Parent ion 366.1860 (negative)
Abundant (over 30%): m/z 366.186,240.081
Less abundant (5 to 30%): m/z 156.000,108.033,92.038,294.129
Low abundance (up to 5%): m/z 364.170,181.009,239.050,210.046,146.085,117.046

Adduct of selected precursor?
[M-H]-
What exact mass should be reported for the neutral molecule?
367.1930
Formula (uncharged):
C18H29N3O3S
Formula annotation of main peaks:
294.129 C14H20N3O2S-; 240.081 C10H14N3O2S-; 181.009 C7H5N2O2S-; 156.000 C5H4N2O2S-; 92.038 C5H4N2-
Single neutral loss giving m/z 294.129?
C4H8O
Can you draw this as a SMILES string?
CC(C)C(O)C1(CNc2ccc(S(=O)(=O)N3CCCCC3)cn2)CC1
Instrument:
Bruker timsTOF Pro 2
CE:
20/40/60 eV combined
CCS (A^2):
195.8
